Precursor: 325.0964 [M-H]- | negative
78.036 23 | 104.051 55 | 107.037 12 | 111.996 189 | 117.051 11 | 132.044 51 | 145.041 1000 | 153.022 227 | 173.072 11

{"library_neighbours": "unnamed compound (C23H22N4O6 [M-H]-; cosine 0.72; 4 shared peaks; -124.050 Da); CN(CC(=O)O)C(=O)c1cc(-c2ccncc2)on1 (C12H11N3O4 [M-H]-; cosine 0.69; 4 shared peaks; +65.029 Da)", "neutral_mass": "326.1033", "formula": "C15H19ClN2O4", "fragments": "153.022 C7H6ClN2-; 145.041 C8H5N2O-; 111.996 C5H3ClN-", "smiles": "CCOC1CC(NC(=O)c2ccncc2Cl)(C(=O)O)C1(C)C", "instrument": "Bruker timsTOF Pro 2", "collision_energy": "40 eV", "ccs": "177.4"}
